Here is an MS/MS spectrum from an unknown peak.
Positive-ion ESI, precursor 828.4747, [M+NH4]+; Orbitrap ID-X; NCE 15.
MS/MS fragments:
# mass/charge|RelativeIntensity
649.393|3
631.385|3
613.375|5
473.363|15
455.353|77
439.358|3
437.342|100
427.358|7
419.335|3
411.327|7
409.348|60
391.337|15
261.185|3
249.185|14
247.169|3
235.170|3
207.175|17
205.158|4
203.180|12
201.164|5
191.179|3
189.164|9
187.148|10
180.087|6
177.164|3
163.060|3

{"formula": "C42H66O15", "np_class": "Terpenoids; Triterpenoids; Oleanane triterpenoids", "smiles": "CC1(C)CCC2(C(=O)OC3OC(CO)C(O)C(O)C3O)CCC3(C)C(=CCC4C5(C)CC(O)C(OC6OC(C(=O)O)C(O)C(O)C6O)C(C)(C)C5CCC43C)C2C1", "reported_from": "Galium rivale"}
